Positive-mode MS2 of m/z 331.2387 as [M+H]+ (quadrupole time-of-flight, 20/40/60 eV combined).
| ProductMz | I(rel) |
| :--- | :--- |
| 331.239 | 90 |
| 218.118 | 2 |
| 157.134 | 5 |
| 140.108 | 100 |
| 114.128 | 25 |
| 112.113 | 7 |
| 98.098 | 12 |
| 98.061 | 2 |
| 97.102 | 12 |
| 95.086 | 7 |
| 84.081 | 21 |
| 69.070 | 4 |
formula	C20H30N2O2
smiles	CC1CCCN(C(=O)NCC2(c3ccccc3)CCOCC2)CC1
